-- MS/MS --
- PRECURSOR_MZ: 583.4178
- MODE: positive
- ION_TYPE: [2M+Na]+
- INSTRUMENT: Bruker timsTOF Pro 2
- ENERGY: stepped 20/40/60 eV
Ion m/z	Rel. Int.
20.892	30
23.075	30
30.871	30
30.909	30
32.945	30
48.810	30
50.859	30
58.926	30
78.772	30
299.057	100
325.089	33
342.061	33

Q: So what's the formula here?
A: C16H28N2O2
Q: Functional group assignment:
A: alcohol, urea
Q: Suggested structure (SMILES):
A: CN(CC1(O)CCC1)C(=O)NCC1(C2CCC2)CCC1
